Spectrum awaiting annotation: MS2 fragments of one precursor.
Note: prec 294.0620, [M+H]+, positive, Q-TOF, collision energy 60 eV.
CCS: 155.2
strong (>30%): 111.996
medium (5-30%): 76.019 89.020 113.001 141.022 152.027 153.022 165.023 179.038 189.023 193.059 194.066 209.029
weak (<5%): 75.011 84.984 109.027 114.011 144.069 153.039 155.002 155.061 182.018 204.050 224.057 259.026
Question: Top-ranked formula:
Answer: C11H11ClF3N3O
Question: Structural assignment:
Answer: c1cc(N2CC(C(N)=O)C(C(F)(F)F)C2)ncc1Cl
